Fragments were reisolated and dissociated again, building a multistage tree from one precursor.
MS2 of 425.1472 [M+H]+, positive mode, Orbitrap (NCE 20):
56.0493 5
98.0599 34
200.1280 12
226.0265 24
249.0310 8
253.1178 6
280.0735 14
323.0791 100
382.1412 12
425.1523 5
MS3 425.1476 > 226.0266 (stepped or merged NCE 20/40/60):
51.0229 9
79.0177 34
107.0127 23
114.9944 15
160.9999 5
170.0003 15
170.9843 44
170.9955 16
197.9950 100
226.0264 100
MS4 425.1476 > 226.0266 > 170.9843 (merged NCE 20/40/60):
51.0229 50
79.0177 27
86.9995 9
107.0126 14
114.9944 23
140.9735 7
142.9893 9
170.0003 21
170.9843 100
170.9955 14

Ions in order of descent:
C20H26ClN2O6+ -(C10H17NO3)-> C10H9ClNO3+ -(C3H5N)-> C7H4ClO3+
- Suggest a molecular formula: C20H25ClN2O6
- In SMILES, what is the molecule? CCOc1cc(C2NC(=O)N(C)C(C)=C2C(=O)OCC2CCCO2)cc(Cl)c1O
